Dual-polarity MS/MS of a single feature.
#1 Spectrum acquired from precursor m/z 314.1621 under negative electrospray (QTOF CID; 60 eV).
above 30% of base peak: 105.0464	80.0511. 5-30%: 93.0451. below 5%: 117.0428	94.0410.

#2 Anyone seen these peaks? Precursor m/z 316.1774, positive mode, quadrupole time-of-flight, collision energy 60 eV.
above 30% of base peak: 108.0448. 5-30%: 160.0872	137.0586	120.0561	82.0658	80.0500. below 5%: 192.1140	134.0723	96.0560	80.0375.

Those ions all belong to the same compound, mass 315.1694 from 314.1621 as [M-H]-; 315.1701 from 316.1774 as [M+H]+.
Suggest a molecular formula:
C16H21N5O2
Which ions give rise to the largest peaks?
from the [M+H]+ precursor, 160.0872 C9H10N3+, 120.0561 C6H6N3+, 108.0448 C6H6NO+, 82.0658 C5H8N+, 80.0500 C5H6N+
Elucidated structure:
COC1CC(CNC(=O)c2cc[nH]c2C)N(c2ccncn2)C1
